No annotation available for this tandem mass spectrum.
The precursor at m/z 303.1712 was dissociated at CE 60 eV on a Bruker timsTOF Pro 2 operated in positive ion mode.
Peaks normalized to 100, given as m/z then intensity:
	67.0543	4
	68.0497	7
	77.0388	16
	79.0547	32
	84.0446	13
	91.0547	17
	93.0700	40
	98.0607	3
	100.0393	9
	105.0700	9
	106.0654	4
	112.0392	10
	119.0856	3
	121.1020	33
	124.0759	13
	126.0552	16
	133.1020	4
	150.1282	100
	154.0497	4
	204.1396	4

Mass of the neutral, [M+H]+ basis: 303.1712 - 1.0073 = 302.1639 Da
A 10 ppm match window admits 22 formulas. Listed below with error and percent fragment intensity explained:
C14H23FN2O4 -0.9 ppm, 100%
C17H22N2O3 +2.9 ppm, 100%
C11H23N6O2P +6.3 ppm, 100%
C10H19FN8O2 +8.0 ppm, 100%
Coverage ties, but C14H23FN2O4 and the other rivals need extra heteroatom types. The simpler C17H22N2O3 is right (+2.9 ppm; RDBE 8).
Fragment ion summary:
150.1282 C10H16N+, loss of C7H7NO3
126.0552 C6H8NO2+, loss of C11H15NO
121.1020 C9H13+, loss of C8H10N2O3
93.0700 C7H9+, loss of C10H14N2O3
91.0547 C7H7+, loss of C10H16N2O3
79.0547 C6H7+, loss of C11H16N2O3
77.0388 C6H5+, loss of C11H18N2O3
Substructures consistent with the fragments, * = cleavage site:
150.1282 *N1CC2C3C=CC(CC3)C2C1
126.0552 *CCN1C(=O)CCC1=O
79.0547 *C1C=CC(*)CC1
77.0388 *C1C=CC(*)CC1
Solution: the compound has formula C17H22N2O3 and SMILES O=C(CCN1C(=O)CCC1=O)N1CC2C3C=CC(CC3)C2C1.
